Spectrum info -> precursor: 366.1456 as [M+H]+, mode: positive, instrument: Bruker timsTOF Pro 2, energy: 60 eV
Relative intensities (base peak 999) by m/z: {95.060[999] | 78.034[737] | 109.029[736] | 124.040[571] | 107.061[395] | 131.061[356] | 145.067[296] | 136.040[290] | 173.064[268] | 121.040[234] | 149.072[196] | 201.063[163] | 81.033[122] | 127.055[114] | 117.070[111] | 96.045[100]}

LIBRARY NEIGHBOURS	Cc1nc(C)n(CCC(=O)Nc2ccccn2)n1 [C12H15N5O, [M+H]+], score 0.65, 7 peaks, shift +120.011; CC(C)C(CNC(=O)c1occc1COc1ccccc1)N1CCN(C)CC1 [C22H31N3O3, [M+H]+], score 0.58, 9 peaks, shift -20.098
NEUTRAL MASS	365.1376
FORMULA	C20H19N3O4
SMILES	O=C(CCNC(=O)c1occc1COc1ccccc1)Nc1ccccn1
